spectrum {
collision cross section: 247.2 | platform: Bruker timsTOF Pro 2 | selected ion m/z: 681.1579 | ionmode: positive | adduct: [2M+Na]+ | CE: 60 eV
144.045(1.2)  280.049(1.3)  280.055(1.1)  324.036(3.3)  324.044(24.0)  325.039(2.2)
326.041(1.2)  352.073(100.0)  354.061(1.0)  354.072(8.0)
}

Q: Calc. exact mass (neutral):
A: 329.0834
Q: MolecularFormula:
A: C16H15N3O3S
Q: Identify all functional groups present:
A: ester; amide; pyridine; thiazole
Q: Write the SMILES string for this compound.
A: CCOC(=O)c1csc(CNC(=O)c2cc3ccccn3c2)n1
